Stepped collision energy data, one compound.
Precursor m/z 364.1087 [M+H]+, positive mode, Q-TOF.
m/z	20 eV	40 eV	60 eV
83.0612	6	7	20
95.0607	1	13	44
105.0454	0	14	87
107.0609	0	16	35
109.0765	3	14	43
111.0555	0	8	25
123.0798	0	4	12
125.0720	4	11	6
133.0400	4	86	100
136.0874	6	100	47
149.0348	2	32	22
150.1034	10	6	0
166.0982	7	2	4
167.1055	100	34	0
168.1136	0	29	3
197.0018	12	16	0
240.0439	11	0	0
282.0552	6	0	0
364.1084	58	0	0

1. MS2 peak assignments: 240.0439 C9H10N3O3S+, 197.0018 C7H5N2O3S+, 168.1136 C8H14N3O+, 136.0874 C7H10N3+, 133.0400 C7H5N2O+, 125.0720 C6H9N2O+, 111.0555 C5H7N2O+, 109.0765 C6H9N2+
2. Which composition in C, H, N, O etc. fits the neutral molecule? C15H17N5O4S
3. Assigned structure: c12ccc(S(=O)(=O)N3CCOC(c4cnn(C)c4)C3)cc1[nH]c(=O)[nH]2
